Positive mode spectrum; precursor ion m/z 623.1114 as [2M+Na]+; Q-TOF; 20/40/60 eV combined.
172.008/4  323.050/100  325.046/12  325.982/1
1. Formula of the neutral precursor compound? C12H16N2O3S2
2. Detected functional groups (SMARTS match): methoxy; sulfonamide; benzene ring
3. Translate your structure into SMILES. CCC(CS(=O)(=O)Nc1nsc2ccccc12)OC
4. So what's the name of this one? N-(1,2-benzothiazol-3-yl)-2-methoxybutane-1-sulfonamide
